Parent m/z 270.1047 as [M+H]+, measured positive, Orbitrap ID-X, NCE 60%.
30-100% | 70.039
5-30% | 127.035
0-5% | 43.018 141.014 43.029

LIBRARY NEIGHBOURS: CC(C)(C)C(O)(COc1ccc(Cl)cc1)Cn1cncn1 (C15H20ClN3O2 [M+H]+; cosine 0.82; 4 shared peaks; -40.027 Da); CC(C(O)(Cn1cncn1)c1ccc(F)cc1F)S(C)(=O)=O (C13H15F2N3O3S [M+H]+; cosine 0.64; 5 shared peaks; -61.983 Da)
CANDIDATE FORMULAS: C12H13F2N3O2 (-0.6 ppm), C7H19N5O2S2 (-2.2 ppm), C13H17FNO2P (-2.5 ppm), C9H20ClN3O2S (+3.5 ppm), C15H12FN3O (+3.7 ppm); 11 CHNOPSFCl formulas within 5 ppm
FORMULA: C12H13F2N3O2
GROUPS: alcohol, benzene ring, aryl fluoride
SMILES: CC(O)C(O)(Cn1cncn1)c1ccc(F)cc1F
